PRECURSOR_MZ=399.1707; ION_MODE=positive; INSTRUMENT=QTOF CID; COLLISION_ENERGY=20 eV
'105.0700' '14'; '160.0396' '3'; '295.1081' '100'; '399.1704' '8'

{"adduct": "[M+H]+", "neutral_mass": "398.1630", "candidate_formulas": "C25H22N2O3 (+1.0 ppm), C19H27ClN2O5 (+6.5 ppm), C13H28FN6O3PS (-7.8 ppm), C20H20F2N6O (-8.1 ppm), C14H27ClF4N2O4 (+9.7 ppm); 122 CHNOPSFCl formulas within 10 ppm", "formula": "C25H22N2O3", "fragments": "295.1081 C17H15N2O3+, 105.0700 C8H9+", "groups": "amide, imide, benzene ring", "smiles": "CC(c1ccccc1)N(C)C(=O)c1ccc(CN2C(=O)c3ccccc3C2=O)cc1"}
